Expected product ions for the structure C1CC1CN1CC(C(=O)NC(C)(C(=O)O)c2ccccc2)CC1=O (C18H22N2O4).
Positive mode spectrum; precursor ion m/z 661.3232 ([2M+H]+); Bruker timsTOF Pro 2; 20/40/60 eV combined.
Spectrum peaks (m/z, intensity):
+++, above 30% of base peak: m/z 331.164
++, 5-30%: m/z 183.112 [C9H15N2O2+]
+, below 5%: m/z 84.083 [C5H10N+]	100.041 [C4H6NO2+]	103.055 [C8H7+]	111.081 [C7H11O+]	121.086	129.065 [C5H9N2O2+]	129.068	149.061 [C9H9O2+]	184.098	277.118
Ion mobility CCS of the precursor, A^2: 248.8
